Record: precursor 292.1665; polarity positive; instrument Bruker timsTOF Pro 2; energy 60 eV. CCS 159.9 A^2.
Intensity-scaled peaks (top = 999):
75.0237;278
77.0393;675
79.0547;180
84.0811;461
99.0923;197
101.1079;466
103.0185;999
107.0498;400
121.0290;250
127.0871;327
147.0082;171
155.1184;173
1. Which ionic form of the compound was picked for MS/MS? [M+H]+
2. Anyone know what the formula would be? C15H21N3O3
3. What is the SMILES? CC1CNCCN1C(=O)CCOc1ccc(C(N)=O)cc1
